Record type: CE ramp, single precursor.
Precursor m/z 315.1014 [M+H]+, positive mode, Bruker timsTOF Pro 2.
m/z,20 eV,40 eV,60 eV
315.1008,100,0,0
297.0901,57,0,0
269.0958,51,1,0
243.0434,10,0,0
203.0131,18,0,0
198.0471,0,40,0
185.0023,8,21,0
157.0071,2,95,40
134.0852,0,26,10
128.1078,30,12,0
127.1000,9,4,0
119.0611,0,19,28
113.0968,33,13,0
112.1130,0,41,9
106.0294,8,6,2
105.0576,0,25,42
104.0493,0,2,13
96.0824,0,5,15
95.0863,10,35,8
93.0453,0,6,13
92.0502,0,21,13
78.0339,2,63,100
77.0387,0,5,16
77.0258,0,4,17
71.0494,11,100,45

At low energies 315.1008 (C13H19N2O5S+) dominates the spectrum; 78.0339 (C5H4N+) does so at high energies.
FORMULA	C13H18N2O5S
SMILES	CCC(NS(=O)(=O)c1ccc(C(=O)O)nc1)C1CCCO1
